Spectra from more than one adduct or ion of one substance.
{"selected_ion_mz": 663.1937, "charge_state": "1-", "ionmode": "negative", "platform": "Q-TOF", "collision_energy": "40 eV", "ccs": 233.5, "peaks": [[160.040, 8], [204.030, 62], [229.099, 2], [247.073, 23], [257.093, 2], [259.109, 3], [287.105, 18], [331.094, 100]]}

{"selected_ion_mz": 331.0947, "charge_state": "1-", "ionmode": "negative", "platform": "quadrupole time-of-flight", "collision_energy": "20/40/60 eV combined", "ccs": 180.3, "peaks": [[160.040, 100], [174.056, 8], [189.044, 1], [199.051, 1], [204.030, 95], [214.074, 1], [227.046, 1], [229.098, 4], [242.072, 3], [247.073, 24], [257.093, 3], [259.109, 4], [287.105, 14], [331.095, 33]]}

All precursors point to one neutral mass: 332.1005 from 663.1937 as [2M-H]-; 332.1020 from 331.0947 as [M-H]-.
{"formula": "C16H16N2O6", "fragments": "from the [2M-H]- precursor, 331.094 C16H15N2O6-; 287.105 C15H15N2O4-; 259.109 C14H15N2O3-; 247.073 C12H11N2O4-; 160.040 C9H6NO2-", "smiles": "CN1C(=O)c2ccc(C(=O)N3CCOC(CC(=O)O)C3)cc2C1=O"}
